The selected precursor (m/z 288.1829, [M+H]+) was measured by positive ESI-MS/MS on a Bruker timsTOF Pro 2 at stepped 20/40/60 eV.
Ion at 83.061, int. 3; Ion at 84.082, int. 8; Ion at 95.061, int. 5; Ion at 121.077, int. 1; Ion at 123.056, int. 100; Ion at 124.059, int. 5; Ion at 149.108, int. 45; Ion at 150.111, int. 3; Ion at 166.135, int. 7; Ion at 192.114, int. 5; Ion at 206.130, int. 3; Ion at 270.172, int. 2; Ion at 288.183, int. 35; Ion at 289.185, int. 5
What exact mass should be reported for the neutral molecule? 287.1746. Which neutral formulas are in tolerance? C12H22FN5O2 (-0.5 ppm), C14H26ClN3O (-2.8 ppm), C15H21N5O (+3.5 ppm), C14H25NO5 (+8.2 ppm); 10 CHNOPSFCl formulas within 10 ppm. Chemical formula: C15H21N5O. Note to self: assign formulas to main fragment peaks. 149.108 C9H13N2+, 123.056 C6H7N2O+, 84.082 C5H10N+. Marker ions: 84.082 = tetrahydropyridinium (piperidine type). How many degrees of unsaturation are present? 8. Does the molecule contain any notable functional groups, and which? amide, piperidine, pyrazole. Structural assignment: Cc1[nH]nc(C(=O)N2CCCCC2c2ccnn2C)c1C. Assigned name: 1-(4,5-dimethyl-1H-pyrazole-3-carbonyl)-2-(1-methyl-1H-pyrazol-5-yl)piperidine.
